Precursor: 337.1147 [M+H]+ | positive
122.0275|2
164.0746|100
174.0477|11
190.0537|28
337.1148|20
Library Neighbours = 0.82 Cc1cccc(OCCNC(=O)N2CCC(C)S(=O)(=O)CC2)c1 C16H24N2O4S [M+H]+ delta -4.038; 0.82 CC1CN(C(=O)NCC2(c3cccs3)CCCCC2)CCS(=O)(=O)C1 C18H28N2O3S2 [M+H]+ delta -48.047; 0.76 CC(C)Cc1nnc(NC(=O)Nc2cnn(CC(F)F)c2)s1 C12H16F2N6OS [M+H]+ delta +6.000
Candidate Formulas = C12H18F2N4O3S (+2.0 ppm), C10H18ClFN8S (+7.9 ppm), C16H20ClF3O2 (-8.8 ppm); 83 CHNOPSFCl formulas within 10 ppm
Formula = C12H18F2N4O3S
Groups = sulfone, urea, pyrazole
Smiles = CC1CCN(C(=O)Nc2cnn(CC(F)F)c2)CCS1(=O)=O
Instrument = Bruker timsTOF Pro 2
Collision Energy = 20 eV
Ccs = 177.9
